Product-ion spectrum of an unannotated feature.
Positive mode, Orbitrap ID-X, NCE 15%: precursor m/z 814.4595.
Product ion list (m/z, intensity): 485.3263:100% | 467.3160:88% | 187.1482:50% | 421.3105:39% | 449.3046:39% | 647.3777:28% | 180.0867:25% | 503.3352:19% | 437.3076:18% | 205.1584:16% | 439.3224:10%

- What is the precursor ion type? [M+NH4]+
- Which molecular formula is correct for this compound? C41H64O15
- Predicted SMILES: CC1(C=O)CCC2(C(=O)OC3OC(CO)C(O)C(O)C3O)CCC3(C)C(=CCC4C5(C)CC(O)C(OC6OCC(O)C(O)C6O)C(C)(CO)C5CCC43C)C2C1
